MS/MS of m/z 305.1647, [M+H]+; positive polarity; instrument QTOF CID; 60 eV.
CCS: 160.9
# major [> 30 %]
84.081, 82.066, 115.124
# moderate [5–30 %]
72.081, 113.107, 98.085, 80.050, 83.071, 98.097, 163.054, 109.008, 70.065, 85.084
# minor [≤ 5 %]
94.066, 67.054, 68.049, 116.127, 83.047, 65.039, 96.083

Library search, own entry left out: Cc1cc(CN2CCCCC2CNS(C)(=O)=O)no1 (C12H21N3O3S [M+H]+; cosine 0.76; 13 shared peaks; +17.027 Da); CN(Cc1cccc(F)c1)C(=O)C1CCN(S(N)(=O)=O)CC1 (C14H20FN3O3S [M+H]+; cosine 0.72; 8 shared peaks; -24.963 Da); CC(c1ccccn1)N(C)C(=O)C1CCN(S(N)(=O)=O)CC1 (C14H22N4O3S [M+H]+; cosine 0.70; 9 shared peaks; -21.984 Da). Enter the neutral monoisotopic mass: 304.1569. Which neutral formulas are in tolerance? C20H20N2O (-0.5 ppm), C10H18F2N8O (+0.9 ppm), C12H24N4O3S (+1.7 ppm), C15H20F4N2 (+3.8 ppm), C14H22F2N2O3 (-8.0 ppm); 23 CHNOPSFCl formulas within 10 ppm. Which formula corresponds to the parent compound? C12H24N4O3S. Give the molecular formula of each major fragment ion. 115.124 C6H15N2+, 113.107 C6H13N2+, 98.097 C6H12N+, 98.085 C5H10N2+, 84.081 C5H10N+, 82.066 C5H8N+, 80.050 C5H6N+, 72.081 C4H10N+. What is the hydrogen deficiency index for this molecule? 3. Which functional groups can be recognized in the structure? amide; tertiary amine; sulfonamide; piperidine; piperazine. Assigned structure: CC1CN(C)CCN1C(=O)C1CCN(S(N)(=O)=O)CC1. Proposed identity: 4-(2,4-dimethylpiperazine-1-carbonyl)piperidine-1-sulfonamide.
